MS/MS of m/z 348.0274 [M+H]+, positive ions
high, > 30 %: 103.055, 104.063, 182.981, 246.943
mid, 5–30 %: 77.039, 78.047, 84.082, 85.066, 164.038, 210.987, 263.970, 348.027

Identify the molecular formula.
C13H18BrNO3S
Best-matching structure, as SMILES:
Cc1cc(Br)c(C)cc1S(=O)(=O)NCC1CCCO1
Instrument:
Bruker timsTOF Pro 2
Energy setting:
stepped 20/40/60 eV
Collision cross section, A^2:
169.1
